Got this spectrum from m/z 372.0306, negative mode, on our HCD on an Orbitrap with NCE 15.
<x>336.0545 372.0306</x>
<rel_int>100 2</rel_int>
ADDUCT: [M+Cl]-
FORMULA: C18H12ClN3O2
GROUPS: amide; benzene ring; furan; imidazole; aryl chloride
SMILES: O=C(Nc1ccc(Cl)c(-c2nc3ccccc3[nH]2)c1)c1ccco1
